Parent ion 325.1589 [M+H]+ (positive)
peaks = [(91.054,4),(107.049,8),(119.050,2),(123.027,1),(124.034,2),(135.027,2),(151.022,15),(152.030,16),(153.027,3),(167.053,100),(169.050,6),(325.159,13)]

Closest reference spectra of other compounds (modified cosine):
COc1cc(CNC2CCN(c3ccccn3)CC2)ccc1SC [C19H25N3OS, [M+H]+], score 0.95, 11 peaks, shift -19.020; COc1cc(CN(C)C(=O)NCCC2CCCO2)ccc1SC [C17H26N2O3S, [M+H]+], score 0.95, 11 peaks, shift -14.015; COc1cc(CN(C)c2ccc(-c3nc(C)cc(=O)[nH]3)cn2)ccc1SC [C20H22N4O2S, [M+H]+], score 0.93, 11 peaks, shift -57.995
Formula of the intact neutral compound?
C16H24N2O3S
Assigned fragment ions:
167.053 C9H11OS+, 152.030 C8H8OS+, 151.022 C8H7OS+
Can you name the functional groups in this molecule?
methoxy, urea, thioether, benzene ring
Putative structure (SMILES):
COc1cc(CN(C)C(=O)NCC2CCCO2)ccc1SC
Instrument:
Bruker timsTOF Pro 2
Collision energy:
stepped 20/40/60 eV
CCS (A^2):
176.8
